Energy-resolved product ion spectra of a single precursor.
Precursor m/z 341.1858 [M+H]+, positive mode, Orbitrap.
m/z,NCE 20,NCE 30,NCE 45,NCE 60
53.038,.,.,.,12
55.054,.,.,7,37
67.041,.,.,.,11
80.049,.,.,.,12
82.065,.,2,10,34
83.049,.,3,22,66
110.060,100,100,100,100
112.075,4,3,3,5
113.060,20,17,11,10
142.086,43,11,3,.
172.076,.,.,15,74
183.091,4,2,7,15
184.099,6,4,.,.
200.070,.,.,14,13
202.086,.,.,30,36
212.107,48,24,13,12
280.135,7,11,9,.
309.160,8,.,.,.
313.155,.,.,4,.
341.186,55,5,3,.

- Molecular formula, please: C20H24N2O3
- Connectivity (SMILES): c1(NC(=O)C2(COC)CCNC2)ccc(Oc2ccc(C)cc2)cc1
